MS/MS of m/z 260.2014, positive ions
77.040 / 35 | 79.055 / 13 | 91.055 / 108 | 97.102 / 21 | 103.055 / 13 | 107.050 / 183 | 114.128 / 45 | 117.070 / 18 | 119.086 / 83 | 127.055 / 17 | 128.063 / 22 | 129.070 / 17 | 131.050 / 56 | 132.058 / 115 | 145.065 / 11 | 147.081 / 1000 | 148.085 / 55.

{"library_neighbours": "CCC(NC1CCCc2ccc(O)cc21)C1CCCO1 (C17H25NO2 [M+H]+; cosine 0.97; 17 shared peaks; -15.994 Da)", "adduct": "[M+H]+", "candidate_formulas": "C17H25NO (+2.0 ppm), C14H26FNO2 (-2.4 ppm), C10H22FN7 (+7.9 ppm)", "formula": "C17H25NO", "fragments": "147.081 C10H11O+, 132.058 C9H8O+, 131.050 C9H7O+, 119.086 C9H11+, 114.128 C7H16N+, 107.050 C7H7O+, 91.055 C7H7+, 77.040 C6H5+", "smiles": "CC1(C)CC(CNC2CCCc3ccc(O)cc32)C1", "instrument": "Bruker timsTOF Pro 2", "collision_energy": "20/40/60 eV combined", "ccs": "169.7"}
